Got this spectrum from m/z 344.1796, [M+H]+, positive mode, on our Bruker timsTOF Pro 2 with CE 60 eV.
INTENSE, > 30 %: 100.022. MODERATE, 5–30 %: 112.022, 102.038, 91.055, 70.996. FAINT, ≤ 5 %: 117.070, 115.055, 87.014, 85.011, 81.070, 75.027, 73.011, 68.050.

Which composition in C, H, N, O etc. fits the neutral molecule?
C19H25N3OS
SMILES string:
Cc1ncc(CN(C)C(=O)NC2CCC(c3ccccc3)CC2)s1
